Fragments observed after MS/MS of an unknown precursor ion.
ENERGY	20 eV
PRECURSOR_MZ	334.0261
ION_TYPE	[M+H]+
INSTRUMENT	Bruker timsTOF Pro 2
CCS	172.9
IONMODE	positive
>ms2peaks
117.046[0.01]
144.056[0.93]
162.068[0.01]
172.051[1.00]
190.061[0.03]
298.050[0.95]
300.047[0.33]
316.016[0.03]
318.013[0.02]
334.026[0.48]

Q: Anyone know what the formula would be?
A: C14H9Cl2N5O
Q: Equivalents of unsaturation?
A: 12
Q: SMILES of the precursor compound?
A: O=C(Nc1cncc(Cl)c1Cl)c1cccc(-n2cccn2)n1
Q: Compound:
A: N-(4,5-dichloropyridin-3-yl)-6-(1H-pyrazol-1-yl)pyridine-2-carboxamide
